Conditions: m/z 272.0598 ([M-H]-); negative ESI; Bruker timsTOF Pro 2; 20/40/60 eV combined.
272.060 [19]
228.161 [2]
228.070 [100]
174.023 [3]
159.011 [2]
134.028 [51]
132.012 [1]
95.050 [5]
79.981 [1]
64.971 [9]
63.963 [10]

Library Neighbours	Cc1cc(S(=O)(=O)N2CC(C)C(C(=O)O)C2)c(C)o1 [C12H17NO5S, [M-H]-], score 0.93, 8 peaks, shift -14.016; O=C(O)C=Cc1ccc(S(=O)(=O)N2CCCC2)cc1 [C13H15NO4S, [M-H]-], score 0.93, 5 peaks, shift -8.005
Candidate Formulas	C11H15NO5S (-0.1 ppm), C6H14Cl2FN7 (-0.4 ppm), C10H13FN3O3P (-2.9 ppm), C8H14ClF2N3O3 (-7.7 ppm), C11H12FNO6 (+8.1 ppm); 31 CHNOPSFCl formulas within 10 ppm
Formula	C11H15NO5S
Smiles	Cc1cc(S(=O)(=O)N2CCC(C(=O)O)C2)c(C)o1
